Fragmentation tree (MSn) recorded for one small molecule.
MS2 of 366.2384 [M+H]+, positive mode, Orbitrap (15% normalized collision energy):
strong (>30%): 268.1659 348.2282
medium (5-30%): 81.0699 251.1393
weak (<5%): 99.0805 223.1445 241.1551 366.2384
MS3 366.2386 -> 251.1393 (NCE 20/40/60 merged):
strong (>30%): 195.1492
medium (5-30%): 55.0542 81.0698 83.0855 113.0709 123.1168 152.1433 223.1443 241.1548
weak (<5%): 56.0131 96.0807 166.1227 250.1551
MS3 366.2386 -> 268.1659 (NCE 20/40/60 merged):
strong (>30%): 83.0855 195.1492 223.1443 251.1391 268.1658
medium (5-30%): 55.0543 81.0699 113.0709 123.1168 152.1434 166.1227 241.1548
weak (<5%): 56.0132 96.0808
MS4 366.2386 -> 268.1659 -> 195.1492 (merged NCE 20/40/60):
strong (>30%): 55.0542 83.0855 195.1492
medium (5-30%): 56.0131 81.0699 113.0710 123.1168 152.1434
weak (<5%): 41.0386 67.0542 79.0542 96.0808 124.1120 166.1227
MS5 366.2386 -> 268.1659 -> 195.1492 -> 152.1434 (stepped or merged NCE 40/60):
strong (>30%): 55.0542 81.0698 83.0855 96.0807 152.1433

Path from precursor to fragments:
C19H32N3O4+ -(C6H13NO)-> C13H19N2O3+
C19H32N3O4+ -(C6H10O)-> C13H22N3O3+ -(C2H3NO2)-> C11H19N2O+ -(CHNO)-> C10H18N+
Anyone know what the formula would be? C19H31N3O4
Assigned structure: CC1CC(C)(C)CC2(C1)NC(=O)N(CC(=O)NC(C)(CO)C1CC1)C2=O
